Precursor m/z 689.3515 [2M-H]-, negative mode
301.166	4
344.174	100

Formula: C17H23N5O3
Instrument: Bruker timsTOF Pro 2
Collision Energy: 20/40/60 eV combined
Ccs: 251.3
